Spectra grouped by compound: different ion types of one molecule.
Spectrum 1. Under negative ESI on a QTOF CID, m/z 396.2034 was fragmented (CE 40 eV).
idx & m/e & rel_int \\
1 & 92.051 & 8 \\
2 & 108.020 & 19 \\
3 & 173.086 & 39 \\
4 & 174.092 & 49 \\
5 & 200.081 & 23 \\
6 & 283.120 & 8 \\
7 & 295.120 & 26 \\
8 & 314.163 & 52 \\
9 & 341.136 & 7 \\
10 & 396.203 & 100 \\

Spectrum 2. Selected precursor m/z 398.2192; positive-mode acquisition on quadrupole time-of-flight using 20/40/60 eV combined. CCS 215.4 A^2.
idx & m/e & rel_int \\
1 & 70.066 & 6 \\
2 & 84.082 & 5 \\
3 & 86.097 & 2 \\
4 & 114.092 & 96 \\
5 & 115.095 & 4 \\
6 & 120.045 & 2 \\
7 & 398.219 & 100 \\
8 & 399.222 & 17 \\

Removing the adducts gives 397.2107 from 396.2034 as [M-H]-; 397.2119 from 398.2192 as [M+H]+.
Q: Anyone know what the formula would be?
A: C21H27N5O3
Q: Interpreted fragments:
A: from the [M-H]- precursor, 200.081 C11H10N3O-, 174.092 C11H12NO-, 108.020 C4H2N3O-, 92.051 C6H6N-
Q: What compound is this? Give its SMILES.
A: CC1CC1C(=O)Nc1ccc(C(=O)Nc2cnn(CCN3CCOCC3)c2)cc1
